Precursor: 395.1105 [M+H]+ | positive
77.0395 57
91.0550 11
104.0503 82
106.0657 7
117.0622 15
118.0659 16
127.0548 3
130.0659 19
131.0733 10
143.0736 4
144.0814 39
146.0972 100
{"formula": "C18H22N2O4S2", "diagnostic_ions": "77.0395 = phenyl", "name": "N-(2,4-dimethanesulfonylphenyl)-1-phenylpyrrolidin-3-amine", "smiles": "CS(=O)(=O)c1ccc(NC2CCN(c3ccccc3)C2)c(S(C)(=O)=O)c1", "instrument": "Bruker timsTOF Pro 2", "collision_energy": "60 eV", "ccs": "192.2"}
